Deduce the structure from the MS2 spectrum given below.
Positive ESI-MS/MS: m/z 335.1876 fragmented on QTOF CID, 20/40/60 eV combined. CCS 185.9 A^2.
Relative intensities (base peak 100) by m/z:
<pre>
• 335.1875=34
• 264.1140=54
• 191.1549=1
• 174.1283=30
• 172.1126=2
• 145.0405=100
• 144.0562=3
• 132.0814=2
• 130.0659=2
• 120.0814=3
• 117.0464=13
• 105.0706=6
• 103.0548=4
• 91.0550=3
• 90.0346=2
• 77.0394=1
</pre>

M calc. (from [M+H]+): 335.1876 - 1.0073 = 334.1803 Da
Candidates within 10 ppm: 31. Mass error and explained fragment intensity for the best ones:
C18H27N2O2P -2.1 ppm, 99%
C20H22N4O +2.9 ppm, 100%
C13H19FN10 +7.5 ppm, 100%
No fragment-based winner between C20H22N4O and C13H19FN10; C20H22N4O is assigned (+2.9 ppm, RDBE 12).
Sub-formulas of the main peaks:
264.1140 C16H14N3O+, loss of pyrrolidine (C4H9N)
174.1283 C12H16N+, loss of C8H7N3O
145.0405 C8H5N2O+, loss of C12H18N2
120.0814 C8H10N+, loss of C12H13N3O
117.0464 C7H5N2+, loss of C13H18N2O
105.0706 C8H9+, loss of C12H14N4O
103.0548 C8H7+, loss of C12H16N4O
Which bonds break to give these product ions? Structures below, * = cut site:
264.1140 *CC(NC(=O)c1c[nH]c2ncccc12)c1ccccc1
174.1283 *C(CN1CCCC1)c1ccccc1
145.0405 *C(=O)c1c[nH]c2ncccc12
120.0814 *CC(N*)c1ccccc1
Formula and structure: C20H22N4O; O=C(NC(CN1CCCC1)c1ccccc1)c1c[nH]c2ncccc12
